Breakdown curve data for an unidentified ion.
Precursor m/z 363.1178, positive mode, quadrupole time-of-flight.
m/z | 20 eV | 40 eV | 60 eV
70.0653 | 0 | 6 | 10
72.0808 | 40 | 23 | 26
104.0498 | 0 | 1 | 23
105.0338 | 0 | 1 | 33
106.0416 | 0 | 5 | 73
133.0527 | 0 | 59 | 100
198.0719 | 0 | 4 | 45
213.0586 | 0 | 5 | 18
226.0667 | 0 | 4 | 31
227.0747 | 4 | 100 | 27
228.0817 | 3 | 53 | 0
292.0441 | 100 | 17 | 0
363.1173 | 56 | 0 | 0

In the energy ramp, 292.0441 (C14H11FNO3S+) starts as the base peak and 133.0527 (C8H7NO+) ends as it.
ADDUCT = [M+H]+
FRAGMENTS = 292.0441 C14H11FNO3S+, 133.0527 C8H7NO+, 105.0338 C7H5O+, 104.0498 C7H6N+, 72.0808 C4H10N+
FORMULA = C18H19FN2O3S
SMILES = Cc1cccc(NS(=O)(=O)c2ccccc2F)c1C(=O)N1CCCC1
